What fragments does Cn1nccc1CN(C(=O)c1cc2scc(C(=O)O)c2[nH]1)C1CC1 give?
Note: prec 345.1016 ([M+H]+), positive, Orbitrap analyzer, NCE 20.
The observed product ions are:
major: 152.1181 / 95.0603 / 193.9906 / 345.1011 / 262.0644
moderate: 180.0115
